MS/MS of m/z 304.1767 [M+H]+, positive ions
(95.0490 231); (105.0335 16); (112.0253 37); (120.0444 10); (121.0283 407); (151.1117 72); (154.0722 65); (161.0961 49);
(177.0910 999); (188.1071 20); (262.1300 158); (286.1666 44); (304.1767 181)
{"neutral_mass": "303.1695", "formula": "C15H21N5O2", "fragments": "177.0910 C11H13O2+, 121.0283 C7H5O2+, 95.0490 C6H7O+", "groups": "amide; benzene ring", "smiles": "CCCCOc1ccc(C(=O)Nc2nnn(CCC)n2)cc1", "instrument": "Orbitrap ID-X", "collision_energy": "30% (normalized)"}
